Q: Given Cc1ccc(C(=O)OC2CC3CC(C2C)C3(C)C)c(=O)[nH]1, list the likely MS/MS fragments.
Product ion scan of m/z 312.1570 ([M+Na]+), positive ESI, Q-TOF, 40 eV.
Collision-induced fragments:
mz;RA;ion
177.052;0.038;
176.033;1.000;C9H6NO3+
158.022;0.834;C7H5NNaO2+
151.063;0.027;C8H9NO2+
135.046;0.025;
95.085;0.029;C7H11+
95.082;0.025;
81.070;0.382;C6H9+
81.066;0.059;
79.056;0.022;
67.054;0.042;C5H7+
